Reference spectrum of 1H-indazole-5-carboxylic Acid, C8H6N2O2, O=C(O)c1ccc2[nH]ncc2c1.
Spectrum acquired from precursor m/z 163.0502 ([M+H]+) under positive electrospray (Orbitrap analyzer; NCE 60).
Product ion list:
{"peakList": [[63.0226,43],[65.0382,1000],[80.0491,82],[90.0335,126],[92.0491,394],[108.0440,51],[118.0522,54,"C7H6N2+"],[119.0600,63,"C7H7N2+"]]}
